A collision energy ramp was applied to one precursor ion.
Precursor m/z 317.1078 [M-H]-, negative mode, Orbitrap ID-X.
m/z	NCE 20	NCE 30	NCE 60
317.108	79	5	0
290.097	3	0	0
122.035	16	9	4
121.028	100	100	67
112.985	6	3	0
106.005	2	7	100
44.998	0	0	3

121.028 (C5H3N3O-) is most intense at low collision energy but is overtaken by 106.005 (C4N3O-) at high collision energy.
1. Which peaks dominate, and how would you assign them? 122.035 C5H4N3O-; 121.028 C5H3N3O-; 106.005 C4N3O-
2. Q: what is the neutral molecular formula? C15H18N4O2S
3. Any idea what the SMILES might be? Cc1nc(C#N)c(NCC(c2cccs2)N2CCOCC2)o1
